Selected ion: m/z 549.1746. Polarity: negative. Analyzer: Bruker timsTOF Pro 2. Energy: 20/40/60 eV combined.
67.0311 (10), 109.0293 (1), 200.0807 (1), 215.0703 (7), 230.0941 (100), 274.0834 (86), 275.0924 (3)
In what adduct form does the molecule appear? [2M-H]-
What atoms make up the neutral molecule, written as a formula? C13H13N3O4
Canonical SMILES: C(NC(=O)c1cn[nH]c1)c1ccc(OC)c(C(=O)O)c1
Record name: 2-methoxy-5-{[(1H-pyrazol-4-yl)formamido]methyl}benzoic acid
